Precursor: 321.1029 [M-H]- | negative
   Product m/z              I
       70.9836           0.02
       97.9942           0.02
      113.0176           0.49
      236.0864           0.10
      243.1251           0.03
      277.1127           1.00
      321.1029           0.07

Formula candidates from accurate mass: C14H18N4O3S (+0.7 ppm), C17H14F4N2 (+2.7 ppm), C11H19FN4O4S (-2.9 ppm), C14H21ClF2N2S (+6.1 ppm); 59 CHNOPSFCl formulas within 10 ppm
Elemental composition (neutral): C14H18N4O3S
Assigned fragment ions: 277.1127 C13H17N4OS-; 113.0176 C4H5N2S-
Name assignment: 2-{[2-(1,3,5-trimethyl-1H-pyrazol-4-yl)propanamido]methyl}-1,3-thiazole-4-carboxylic acid
What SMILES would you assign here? Cc1nn(C)c(C)c1C(C)C(=O)NCc1nc(C(=O)O)cs1
MS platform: Bruker timsTOF Pro 2
Collision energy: 20/40/60 eV combined
CCS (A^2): 175.6
